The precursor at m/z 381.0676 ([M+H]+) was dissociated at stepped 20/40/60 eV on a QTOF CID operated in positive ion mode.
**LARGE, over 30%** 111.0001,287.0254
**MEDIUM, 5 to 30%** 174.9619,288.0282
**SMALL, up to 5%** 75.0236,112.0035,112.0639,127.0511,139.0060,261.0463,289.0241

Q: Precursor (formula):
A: C17H18ClN2O4S+
Q: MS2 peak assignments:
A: 287.0254 C11H12ClN2O3S+, 174.9619 C6H4ClO2S+, 127.0511 C5H7N2O2+, 112.0639 C5H8N2O+, 111.0001 C6H4Cl+
Q: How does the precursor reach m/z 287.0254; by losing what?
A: C6H6O
Q: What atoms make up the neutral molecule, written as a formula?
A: C17H17ClN2O4S
Q: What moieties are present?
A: sulfonamide, carbamate, benzene ring, piperazine, aryl chloride
Q: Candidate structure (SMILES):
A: O(C(=O)N1CCN(S(=O)(=O)c2cccc(Cl)c2)CC1)c1ccccc1
Q: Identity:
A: phenyl 4-(3-chlorobenzenesulfonyl)piperazine-1-carboxylate
